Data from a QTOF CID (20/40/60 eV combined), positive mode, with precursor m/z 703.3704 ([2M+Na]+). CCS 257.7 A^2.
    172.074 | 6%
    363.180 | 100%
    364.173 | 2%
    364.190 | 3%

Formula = C19H24N4O2
Fragments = 363.180 C19H24N4NaO2+; 172.074 C9H11NNaO+
Rdbe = 10
Smiles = O=C(NCc1ccn(C2CCCC2)n1)NC1c2ccccc2CC1O
Name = 1-[(1-cyclopentyl-1H-pyrazol-3-yl)methyl]-3-(2-hydroxy-2,3-dihydro-1H-inden-1-yl)urea
